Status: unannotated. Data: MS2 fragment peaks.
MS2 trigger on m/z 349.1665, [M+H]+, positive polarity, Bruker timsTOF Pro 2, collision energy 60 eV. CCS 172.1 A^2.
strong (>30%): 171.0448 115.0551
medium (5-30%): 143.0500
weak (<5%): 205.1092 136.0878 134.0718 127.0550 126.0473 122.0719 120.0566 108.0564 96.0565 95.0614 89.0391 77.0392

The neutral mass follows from [M+H]+ as 349.1665 - 1.0073 = 348.1592 Da.
64 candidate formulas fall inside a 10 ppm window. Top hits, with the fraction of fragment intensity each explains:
C13H20N10S -0.3 ppm, 100%
C17H21FN4O3 -1.6 ppm, 100%
C20H20N4O2 +1.7 ppm, 100%
C15H21ClN8 +4.2 ppm, 100%
Fragments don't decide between C20H20N4O2 and C13H20N10S here. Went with C20H20N4O2 (+1.7 ppm, RDBE 13).
MS2 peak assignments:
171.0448 C11H7O2+, loss of C9H14N4
143.0500 C10H7O+, loss of C10H14N4O
134.0718 C7H8N3+, loss of C13H13NO2
127.0550 C10H7+, loss of C10H14N4O2
115.0551 C9H7+, loss of C11H14N4O2
108.0564 C5H6N3+, loss of C15H15NO2
Proposed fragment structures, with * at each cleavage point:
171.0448 *C(=O)c1occc1-c1ccccc1
143.0500 *c1occc1-c1ccccc1
It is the C20H20N4O2 compound drawn as O=C(c1occc1-c1ccccc1)N1CCCN(c2cccnn2)CC1.
